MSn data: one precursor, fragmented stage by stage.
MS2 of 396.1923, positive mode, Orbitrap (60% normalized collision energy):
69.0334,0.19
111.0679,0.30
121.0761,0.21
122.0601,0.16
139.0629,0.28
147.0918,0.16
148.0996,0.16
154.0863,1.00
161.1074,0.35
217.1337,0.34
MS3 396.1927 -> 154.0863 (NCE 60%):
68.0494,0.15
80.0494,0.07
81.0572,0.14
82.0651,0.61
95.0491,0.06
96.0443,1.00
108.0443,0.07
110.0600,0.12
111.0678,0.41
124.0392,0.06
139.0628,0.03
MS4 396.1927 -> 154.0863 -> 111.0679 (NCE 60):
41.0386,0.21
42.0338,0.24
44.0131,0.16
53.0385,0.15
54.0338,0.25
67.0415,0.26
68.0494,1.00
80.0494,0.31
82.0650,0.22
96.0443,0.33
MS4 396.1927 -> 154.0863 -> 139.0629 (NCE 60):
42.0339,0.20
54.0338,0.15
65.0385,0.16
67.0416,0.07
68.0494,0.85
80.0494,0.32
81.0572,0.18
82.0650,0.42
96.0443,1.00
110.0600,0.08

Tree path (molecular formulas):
C22H26N3O4+ -(C14H14N2O2)-> C8H12NO2+ -(C2H3O)-> C6H9NO+
C22H26N3O4+ -(C14H14N2O2)-> C8H12NO2+ -(CH3)-> C7H9NO2+
- Which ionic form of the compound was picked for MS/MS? [M+H]+
- What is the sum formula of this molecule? C22H25N3O4
- Inferred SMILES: COc1cc(NC(=O)Nc2ccc3c(c2)CCCN3C(=O)C2CC2)cc(OC)c1
